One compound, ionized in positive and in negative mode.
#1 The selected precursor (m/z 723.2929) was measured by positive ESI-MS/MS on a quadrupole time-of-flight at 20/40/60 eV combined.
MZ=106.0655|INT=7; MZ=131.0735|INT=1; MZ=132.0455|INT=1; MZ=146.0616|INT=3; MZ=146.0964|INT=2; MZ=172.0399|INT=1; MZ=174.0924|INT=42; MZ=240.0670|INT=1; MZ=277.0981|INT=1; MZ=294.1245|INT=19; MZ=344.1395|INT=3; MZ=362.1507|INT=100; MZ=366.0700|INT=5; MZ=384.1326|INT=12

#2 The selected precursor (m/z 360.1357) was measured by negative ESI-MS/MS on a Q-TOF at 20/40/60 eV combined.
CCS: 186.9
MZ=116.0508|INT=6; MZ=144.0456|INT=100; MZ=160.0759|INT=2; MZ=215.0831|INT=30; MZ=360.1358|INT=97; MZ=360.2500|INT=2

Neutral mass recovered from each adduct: 361.1428 from 723.2929 as [2M+H]+, 361.1430 from 360.1357 as [M-H]-.
{"formula": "C21H19N3O3", "fragments": "from the [M-H]- precursor, 215.0831 C12H11N2O2-; 144.0456 C9H6NO-; 116.0508 C8H6N-", "smiles": "O=C(NCc1cccc(NC(=O)C2CC2)c1)c1cc2ccccc2c(=O)[nH]1"}
